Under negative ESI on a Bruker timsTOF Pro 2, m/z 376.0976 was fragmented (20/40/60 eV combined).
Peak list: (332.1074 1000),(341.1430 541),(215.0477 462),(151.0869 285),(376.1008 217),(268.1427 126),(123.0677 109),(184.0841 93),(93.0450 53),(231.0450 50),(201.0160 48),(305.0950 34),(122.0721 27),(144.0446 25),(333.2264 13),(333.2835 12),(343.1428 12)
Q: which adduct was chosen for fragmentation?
[M-H]-
What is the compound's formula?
C17H19N3O5S
Molecular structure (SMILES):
O=C(O)c1cccc2c1N(S(=O)(=O)c1cnn(C3CCOCC3)c1)CC2
